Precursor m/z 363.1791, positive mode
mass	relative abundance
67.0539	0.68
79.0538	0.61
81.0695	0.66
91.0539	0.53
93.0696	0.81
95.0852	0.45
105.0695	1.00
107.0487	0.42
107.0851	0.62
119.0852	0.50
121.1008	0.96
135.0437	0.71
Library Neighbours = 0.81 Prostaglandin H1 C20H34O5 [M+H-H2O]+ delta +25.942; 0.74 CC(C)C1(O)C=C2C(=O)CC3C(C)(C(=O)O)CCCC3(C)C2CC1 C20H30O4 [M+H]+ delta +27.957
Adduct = [M+H]+
Neutral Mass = 362.1729
Formula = C20H26O6
Fragments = 121.1008 C9H13+, 105.0695 C8H9+, 93.0696 C7H9+
Groups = lactone; ketone; alcohol
Smiles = C=C1C(=O)C23CC1CC(O)C2C12COC(O)C1C(C)(C)CCC2OC3=O
Name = Nodosin
Main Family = Lamiaceae
Instrument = Orbitrap ID-X
Collision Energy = NCE 60%
